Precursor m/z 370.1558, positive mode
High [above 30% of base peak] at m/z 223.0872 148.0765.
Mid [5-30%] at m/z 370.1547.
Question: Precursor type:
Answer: [M+H-H2O]+
Question: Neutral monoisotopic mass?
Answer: 387.1583
Question: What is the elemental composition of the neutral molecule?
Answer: C23H21N3O3
Question: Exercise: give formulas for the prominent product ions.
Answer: 223.0872 C14H11N2O+; 148.0765 C9H10NO+
Question: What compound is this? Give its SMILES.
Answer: O=C(NCCNC(=O)c1ccccc1NC(=O)c1ccccc1)c1ccccc1
Question: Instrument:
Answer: Bruker timsTOF Pro 2
Question: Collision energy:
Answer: 20 eV
Question: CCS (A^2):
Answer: 181.2
